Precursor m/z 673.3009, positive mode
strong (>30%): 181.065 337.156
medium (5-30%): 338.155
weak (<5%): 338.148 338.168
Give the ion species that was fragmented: [2M+H]+
Neutral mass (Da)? 336.1474
Give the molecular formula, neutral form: C20H20N2O3
Assign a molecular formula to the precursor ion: C40H41N4O6+
Which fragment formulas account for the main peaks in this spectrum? 337.156 C20H21N2O3+, 181.065 C13H9O+
Name: 1-(9H-xanthene-9-carbonyl)piperidine-4-carboxamide
Molecular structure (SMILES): NC(=O)C1CCN(C(=O)C2c3ccccc3Oc3ccccc32)CC1
Instrument: Bruker timsTOF Pro 2
CE: 40 eV
Collision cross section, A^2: 256.2
